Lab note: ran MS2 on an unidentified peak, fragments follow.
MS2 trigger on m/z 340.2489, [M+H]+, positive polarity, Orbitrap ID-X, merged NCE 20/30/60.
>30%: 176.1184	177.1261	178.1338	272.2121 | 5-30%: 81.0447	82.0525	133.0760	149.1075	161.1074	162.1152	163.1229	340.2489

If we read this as [M+H]+, the neutral should be 340.2489 - 1.0073 = 339.2416 Da.
Q: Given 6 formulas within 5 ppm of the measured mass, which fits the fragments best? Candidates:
C12H33N7O2S -0.1 ppm, 0%
C16H34FNO5 -1.4 ppm, 0%
C19H33NO4 +2.0 ppm, 0%
C20H29N5 -2.0 ppm, 100%
A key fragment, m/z 178.1338, matches C10H16N3+ derived from C20H29N5 and has no counterpart in C19H33NO4.
Top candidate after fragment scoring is C20H29N5 at -2.0 ppm with RDBE 9.
Candidate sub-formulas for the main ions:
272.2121 C17H26N3+, loss of C3H4N2
178.1338 C10H16N3+, loss of C10H14N2
177.1261 C10H15N3+, loss of C10H15N2
176.1184 C10H14N3+, loss of C10H16N2
163.1229 C10H15N2+, loss of C10H15N3
Possible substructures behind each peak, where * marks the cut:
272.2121 *C(NCc1ccnc(N2CCCC2)c1)C1CCCCC1
178.1338 *NC(c1ncc[nH]1)C1CCCCC1
176.1184 *NCc1ccnc(N2CCCC2)c1
163.1229 *C(c1ncc[nH]1)C1CCCCC1
With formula C20H29N5, the structure that explains the spectrum is c1cc(CNC(c2ncc[nH]2)C2CCCCC2)cc(N2CCCC2)n1.
